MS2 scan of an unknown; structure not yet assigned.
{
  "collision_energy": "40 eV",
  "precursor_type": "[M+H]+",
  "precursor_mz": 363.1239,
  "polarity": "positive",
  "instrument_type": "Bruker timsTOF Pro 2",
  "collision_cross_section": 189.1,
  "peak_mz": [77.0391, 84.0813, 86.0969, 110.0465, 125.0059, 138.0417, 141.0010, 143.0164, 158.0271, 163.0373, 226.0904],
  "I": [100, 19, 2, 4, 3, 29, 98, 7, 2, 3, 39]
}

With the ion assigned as [M+H]+, the free molecule has mass 363.1239 - 1.0073 = 362.1166.
Even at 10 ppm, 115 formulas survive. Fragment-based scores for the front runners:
C13H12F2N10O +0.7 ppm, 100%
C15H18N6O3S +1.4 ppm, 100%
C10H13F3N10O2 -2.4 ppm, 100%
While C15H18N6O3S and C13H12F2N10O explain an equal share of the peaks, the assignment goes to C15H18N6O3S (+1.4 ppm, RDBE 10).
Interpretation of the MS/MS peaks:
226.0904 C11H16NO2S+, loss of C4H3N5O
143.0164 C6H7O2S+, loss of C9H12N6O
141.0010 C6H5O2S+, loss of C9H14N6O
138.0417 C4H4N5O+, loss of C11H15NO2S
110.0465 C3H4N5+, loss of C12H15NO3S
84.0813 C5H10N+, loss of C10H9N5O3S
77.0391 C6H5+, loss of C9H14N6O3S; phenyl
The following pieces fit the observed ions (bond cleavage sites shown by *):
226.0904 *C(NS(=O)(=O)c1ccccc1)C(C)(C)C
143.0164 *S(=O)(=O)c1ccccc1
141.0010 *S(=O)(=O)c1ccccc1
138.0417 *c1nc(-c2nnc[nH]2)no1
We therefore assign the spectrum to c1cccc(S(=O)(=O)NC(c2nc(-c3nnc[nH]3)no2)C(C)(C)C)c1, a compound of formula C15H18N6O3S.
